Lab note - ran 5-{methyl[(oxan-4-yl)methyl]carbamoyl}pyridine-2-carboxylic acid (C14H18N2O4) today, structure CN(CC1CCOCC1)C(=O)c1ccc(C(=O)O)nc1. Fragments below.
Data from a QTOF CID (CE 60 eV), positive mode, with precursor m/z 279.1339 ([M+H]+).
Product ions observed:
67.042	2	C4H5N+
68.050	3	C4H6N+
69.069	26	C5H9+
77.038	11
78.031	4
78.034	10	C5H4N+
79.054	36	C6H7+
81.070	42	C6H9+
82.065	56	C5H8N+
94.065	6	C6H8N+
95.072	4	C6H9N+
97.066	15	C6H9O+
99.081	100	C6H11O+
108.081	3	C7H10N+
110.096	10	C7H12N+
122.024	6	C6H4NO2+
128.108	2	C7H14NO+
156.101	3	C8H14NO2+
Collision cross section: 171.0
